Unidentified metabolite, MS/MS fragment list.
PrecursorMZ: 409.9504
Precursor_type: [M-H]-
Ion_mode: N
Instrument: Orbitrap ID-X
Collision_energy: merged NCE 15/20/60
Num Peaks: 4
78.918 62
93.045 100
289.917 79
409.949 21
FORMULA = C15H15Br2N3O
CLASS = Benzene and substituted derivatives
GROUPS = urea; benzene ring; pyridine; aryl bromide
SMILES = CC(C)c1cc(Br)c(NC(=O)Nc2cccnc2)c(Br)c1
